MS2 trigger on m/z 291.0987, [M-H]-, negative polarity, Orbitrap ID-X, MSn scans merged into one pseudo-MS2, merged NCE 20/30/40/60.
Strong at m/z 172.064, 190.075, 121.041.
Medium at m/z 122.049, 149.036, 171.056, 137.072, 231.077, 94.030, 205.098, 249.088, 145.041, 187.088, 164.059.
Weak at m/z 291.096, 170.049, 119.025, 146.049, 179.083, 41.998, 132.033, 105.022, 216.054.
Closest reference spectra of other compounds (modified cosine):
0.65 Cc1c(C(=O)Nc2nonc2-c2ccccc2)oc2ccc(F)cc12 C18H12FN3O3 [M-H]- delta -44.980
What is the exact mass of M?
292.1059
Formula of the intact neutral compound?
C14H16N2O5
Q: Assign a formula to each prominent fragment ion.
231.077 C12H11N2O3-; 190.075 C10H10N2O2-; 172.064 C10H8N2O-; 171.056 C10H7N2O-; 137.072 C7H9N2O-
Rings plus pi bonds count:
8
Deduced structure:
COc1ccc(NC(C)=O)c(NC(=O)C2CC2C(=O)O)c1
